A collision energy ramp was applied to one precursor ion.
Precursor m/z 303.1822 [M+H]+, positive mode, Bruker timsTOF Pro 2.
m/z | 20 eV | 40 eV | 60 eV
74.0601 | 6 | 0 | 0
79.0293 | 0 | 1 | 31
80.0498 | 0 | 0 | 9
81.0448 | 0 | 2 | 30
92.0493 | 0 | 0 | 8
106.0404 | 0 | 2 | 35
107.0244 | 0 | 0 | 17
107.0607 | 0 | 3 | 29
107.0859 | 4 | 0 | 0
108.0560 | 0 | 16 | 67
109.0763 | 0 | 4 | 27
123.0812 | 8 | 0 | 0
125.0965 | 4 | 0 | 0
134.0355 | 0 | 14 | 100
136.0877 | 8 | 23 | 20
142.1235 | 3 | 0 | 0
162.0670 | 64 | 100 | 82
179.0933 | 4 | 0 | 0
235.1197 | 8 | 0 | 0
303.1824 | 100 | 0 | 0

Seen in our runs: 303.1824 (C16H23N4O2+) tops the low-energy scan, 134.0355 (C6H4N3O+) tops the high-energy scan.
Top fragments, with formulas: 162.0670 C8H8N3O+; 136.0877 C7H10N3+; 134.0355 C6H4N3O+; 109.0763 C6H9N2+; 108.0560 C5H6N3+; 107.0607 C6H7N2+; 107.0244 C5H3N2O+; 106.0404 C5H4N3+. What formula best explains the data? C16H22N4O2. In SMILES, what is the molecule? O=C(Nc1cnc(C2CC2)nc1)NC1CCOC(C2CC2)C1.
